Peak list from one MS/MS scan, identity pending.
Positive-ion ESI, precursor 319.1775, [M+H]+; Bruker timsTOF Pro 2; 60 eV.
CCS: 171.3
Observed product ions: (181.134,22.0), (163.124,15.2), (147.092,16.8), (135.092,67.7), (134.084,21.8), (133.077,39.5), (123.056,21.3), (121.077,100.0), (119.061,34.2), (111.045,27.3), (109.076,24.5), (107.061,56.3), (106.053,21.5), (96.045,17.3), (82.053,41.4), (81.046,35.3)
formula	C16H22N4O3
smiles	CCn1ccnc1C1OCCCC1C(=O)NCc1ncoc1C
